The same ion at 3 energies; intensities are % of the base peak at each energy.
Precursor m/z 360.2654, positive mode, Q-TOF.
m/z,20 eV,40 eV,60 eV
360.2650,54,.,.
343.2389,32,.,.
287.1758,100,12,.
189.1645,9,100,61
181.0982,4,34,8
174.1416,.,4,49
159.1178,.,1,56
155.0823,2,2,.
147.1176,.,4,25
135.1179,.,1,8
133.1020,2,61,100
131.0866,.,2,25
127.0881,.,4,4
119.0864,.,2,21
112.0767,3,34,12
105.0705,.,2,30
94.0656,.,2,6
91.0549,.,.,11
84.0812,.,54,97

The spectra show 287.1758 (C17H23N2O2+) as the strongest signal at low energy, with 133.1020 (C10H13+) taking its place at high energy.
Q: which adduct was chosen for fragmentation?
[M+H]+
What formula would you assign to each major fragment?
343.2389 C21H31N2O2+; 287.1758 C17H23N2O2+; 189.1645 C14H21+; 181.0982 C9H13N2O2+; 174.1416 C13H18+; 159.1178 C12H15+; 147.1176 C11H15+; 133.1020 C10H13+
Identify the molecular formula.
C21H33N3O2
Candidate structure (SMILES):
Cc1cc(C(C)(C)C)cc(C)c1CCNC(=O)C1CCN(C(N)=O)CC1
